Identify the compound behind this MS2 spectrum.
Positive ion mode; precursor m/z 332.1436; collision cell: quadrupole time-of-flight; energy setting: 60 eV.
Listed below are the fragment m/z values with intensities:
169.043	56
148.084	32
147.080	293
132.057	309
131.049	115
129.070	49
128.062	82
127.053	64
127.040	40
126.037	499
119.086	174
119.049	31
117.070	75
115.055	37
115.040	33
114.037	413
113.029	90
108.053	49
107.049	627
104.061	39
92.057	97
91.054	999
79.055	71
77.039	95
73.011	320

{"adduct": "[M+H]+", "formula": "C17H21N3O2S", "smiles": "Cc1cnc(CCNC(=O)NC2CCCOc3ccccc32)s1"}
